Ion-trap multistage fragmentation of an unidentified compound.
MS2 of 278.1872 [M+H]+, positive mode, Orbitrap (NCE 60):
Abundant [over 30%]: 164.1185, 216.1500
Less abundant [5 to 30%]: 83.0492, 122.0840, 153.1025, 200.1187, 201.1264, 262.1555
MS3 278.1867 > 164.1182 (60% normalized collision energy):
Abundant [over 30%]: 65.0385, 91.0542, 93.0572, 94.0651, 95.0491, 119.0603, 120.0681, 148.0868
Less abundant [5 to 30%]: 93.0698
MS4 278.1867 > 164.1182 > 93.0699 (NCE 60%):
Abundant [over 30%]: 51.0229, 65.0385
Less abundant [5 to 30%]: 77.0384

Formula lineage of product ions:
C15H24N3O2+ -(C6H10O2)-> C9H14N3+ -(C2H5N3)-> C7H9+
- Suggest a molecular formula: C15H23N3O2
- Annotated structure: Cc1cc(C(C)C)nc(N2CCC(CC(=O)O)CC2)n1
